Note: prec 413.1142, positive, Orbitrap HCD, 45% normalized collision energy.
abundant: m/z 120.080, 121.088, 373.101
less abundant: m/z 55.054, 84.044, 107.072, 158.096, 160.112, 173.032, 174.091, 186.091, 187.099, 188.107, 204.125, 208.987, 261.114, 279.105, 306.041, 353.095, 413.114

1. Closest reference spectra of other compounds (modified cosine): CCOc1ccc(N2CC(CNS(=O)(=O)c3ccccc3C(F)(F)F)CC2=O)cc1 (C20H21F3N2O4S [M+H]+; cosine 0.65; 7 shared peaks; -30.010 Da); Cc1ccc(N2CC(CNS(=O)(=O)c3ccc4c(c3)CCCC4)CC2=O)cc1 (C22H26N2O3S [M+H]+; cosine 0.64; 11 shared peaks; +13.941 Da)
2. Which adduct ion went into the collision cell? [M+H]+
3. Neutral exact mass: 412.1068
4. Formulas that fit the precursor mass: C18H22Cl2N4O3 (+0.1 ppm), C19H19F3N2O3S (+0.2 ppm), C16H20F4N2O4S (-2.6 ppm), C14H14F2N8O5 (+3.4 ppm), C27H21ClS (+4.1 ppm); 121 CHNOPSFCl formulas within 5 ppm
5. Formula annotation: C19H19F3N2O3S
6. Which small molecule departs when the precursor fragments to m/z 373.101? F2H2
7. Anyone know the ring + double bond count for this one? 10
8. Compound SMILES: Cc1ccc(N2CC(CNS(=O)(=O)c3cccc(C(F)(F)F)c3)CC2=O)cc1
